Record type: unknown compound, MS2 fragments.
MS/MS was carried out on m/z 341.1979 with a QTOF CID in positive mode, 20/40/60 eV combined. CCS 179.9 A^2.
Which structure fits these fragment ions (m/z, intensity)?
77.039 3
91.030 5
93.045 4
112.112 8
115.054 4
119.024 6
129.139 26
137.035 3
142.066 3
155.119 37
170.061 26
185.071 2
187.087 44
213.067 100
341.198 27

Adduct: [M+H]+
Neutral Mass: 340.1899
Formula: C19H24N4O2
Rdbe: 10
Groups: tertiary amine; urea; benzene ring; pyridine
Name: 1-(6-phenoxypyridin-2-yl)-3-{[(1s,3s)-3-(dimethylamino)cyclobutyl]methyl}urea
Smiles: CN(C)C1CC(CNC(=O)Nc2cccc(Oc3ccccc3)n2)C1
